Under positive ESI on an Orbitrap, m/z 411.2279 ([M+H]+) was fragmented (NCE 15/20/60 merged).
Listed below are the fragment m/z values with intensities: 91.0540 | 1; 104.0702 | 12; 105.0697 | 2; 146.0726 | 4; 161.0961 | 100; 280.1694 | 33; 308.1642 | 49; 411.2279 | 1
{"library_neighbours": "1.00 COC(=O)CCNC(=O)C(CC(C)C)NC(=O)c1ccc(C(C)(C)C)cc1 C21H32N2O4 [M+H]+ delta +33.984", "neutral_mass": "410.2206", "candidate_formulas": "C24H30N2O4 (+0.2 ppm), C16H34N4O6S (+1.7 ppm), C17H32F6N2S (+3.9 ppm); 38 CHNOPSFCl formulas within 5 ppm", "formula": "C24H30N2O4", "precursor_ion": "C24H31N2O4+", "fragments": "308.1642 C20H22NO2+, 280.1694 C19H22NO+, 161.0961 C11H13O+, 146.0726 C10H10O+, 104.0702 C4H10NO2+", "groups": "ester; amide; methoxy; benzene ring", "smiles": "COC(=O)CCNC(=O)C(Cc1ccccc1)NC(=O)c1ccc(C(C)(C)C)cc1"}
